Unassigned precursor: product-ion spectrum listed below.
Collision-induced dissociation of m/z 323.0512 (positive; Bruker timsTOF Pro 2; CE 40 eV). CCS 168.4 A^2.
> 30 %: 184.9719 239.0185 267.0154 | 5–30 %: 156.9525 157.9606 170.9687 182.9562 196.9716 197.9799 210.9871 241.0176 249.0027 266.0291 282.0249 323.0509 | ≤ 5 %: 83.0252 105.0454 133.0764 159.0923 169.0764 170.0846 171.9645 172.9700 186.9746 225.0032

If [M+H]+ is correct, the neutral compound is 323.0512 - 1.0073 = 322.0439 Da.
Elemental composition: C13H15BrN4O, +3.1 ppm, RDBE 8.
Here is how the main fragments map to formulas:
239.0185 C10H12BrN2+, loss of C3H4N2O
225.0032 C9H10BrN2+, loss of C4H6N2O
210.9871 C8H8BrN2+, loss of C5H8N2O
197.9799 C7H7BrN2+, loss of C6H9N2O
196.9716 C7H6BrN2+, loss of C6H10N2O
184.9719 C6H6BrN2+, loss of C7H10N2O
182.9562 C6H4BrN2+, loss of C7H12N2O
157.9606 C5H5BrN+, loss of C8H11N3O
156.9525 C5H4BrN+, loss of C8H12N3O
Give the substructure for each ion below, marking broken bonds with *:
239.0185 *C1CCN(c2cc(Br)ccn2)CC1
225.0032 *CCN(CC*)c1cc(Br)ccn1
157.9606 *c1cc(Br)ccn1
156.9525 *c1cc(Br)ccn1
This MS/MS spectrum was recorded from n1c(C)noc1C1CCN(c2cc(Br)ccn2)CC1, which has the formula C13H15BrN4O.
